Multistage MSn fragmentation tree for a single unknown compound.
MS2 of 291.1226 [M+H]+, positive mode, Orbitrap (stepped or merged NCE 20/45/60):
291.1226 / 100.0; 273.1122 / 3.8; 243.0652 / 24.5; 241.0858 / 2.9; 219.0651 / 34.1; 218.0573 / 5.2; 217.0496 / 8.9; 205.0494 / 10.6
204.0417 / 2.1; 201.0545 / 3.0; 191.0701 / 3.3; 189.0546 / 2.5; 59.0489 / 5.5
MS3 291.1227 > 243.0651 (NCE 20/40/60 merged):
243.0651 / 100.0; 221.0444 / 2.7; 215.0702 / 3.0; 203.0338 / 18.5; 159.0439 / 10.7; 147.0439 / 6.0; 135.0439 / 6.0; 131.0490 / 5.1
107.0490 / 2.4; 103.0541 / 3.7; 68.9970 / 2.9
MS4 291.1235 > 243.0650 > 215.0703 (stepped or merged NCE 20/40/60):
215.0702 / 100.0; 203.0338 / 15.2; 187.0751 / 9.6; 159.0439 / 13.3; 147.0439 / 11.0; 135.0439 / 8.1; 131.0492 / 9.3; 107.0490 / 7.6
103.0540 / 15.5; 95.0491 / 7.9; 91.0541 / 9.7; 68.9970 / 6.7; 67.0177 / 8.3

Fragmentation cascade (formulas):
C16H19O5+ -(C2H8O)-> C14H11O4+ -(CO)-> C13H11O3+
1. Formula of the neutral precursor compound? C16H18O5
2. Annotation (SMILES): COc1c2c(cc3oc(C)cc(=O)c13)OC(C(C)(C)O)C2
3. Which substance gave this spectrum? 5-O-Methylvisamminol
